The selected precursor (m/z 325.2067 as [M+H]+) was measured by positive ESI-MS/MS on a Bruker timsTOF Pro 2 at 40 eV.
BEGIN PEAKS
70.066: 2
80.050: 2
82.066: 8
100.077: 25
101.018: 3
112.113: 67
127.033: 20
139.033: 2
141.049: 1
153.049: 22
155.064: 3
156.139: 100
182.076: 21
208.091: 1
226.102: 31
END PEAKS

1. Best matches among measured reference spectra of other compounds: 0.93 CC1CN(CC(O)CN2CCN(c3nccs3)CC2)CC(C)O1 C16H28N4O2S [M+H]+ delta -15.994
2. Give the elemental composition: C16H28N4OS
3. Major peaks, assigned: 226.102 C10H16N3OS+, 156.139 C9H18NO+, 153.049 C7H9N2S+, 112.113 C7H14N+, 100.077 C5H10NO+
4. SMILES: CC1CCN(CC(O)CN2CCN(c3nccs3)CC2)CC1
5. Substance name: 1-(4-methylpiperidin-1-yl)-3-[4-(1,3-thiazol-2-yl)piperazin-1-yl]propan-2-ol
